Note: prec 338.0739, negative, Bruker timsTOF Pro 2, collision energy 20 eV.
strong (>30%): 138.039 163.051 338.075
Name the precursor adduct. [M-H]-
Formulas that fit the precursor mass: C15H18ClN3O2S (+1.0 ppm), C19H15FNO2P (-3.7 ppm), C12H22ClN3O2S2 (-8.9 ppm); 90 CHNOPSFCl formulas within 10 ppm
Molecular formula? C15H18ClN3O2S
Can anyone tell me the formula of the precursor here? C15H17ClN3O2S-
What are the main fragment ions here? 163.051 C8H7N2O2-, 138.039 C7H8NS-
Molecular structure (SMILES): CCN(Cc1ccc(Cl)s1)C(=O)Cc1c(C)nc(C)[nH]c1=O
